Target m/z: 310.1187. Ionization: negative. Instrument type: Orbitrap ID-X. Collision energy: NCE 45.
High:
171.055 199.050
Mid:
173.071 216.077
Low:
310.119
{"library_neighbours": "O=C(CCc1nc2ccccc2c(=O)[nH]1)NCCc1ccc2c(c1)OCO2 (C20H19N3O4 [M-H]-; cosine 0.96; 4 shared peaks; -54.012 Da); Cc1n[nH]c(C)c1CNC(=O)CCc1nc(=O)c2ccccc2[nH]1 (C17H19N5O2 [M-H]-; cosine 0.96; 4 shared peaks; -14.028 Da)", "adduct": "[M-H]-", "formula": "C17H17N3O3", "smiles": "O=C(CCc1nc(=O)c2ccccc2[nH]1)NCCc1ccco1"}
